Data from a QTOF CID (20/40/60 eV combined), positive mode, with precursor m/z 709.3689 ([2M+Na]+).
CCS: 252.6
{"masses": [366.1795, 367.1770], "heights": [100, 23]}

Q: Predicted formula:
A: C19H25N3O3
Q: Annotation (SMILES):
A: O=C1COC2(CCN(C(=O)NCC3CC(c4ccccc4)C3)CC2)N1
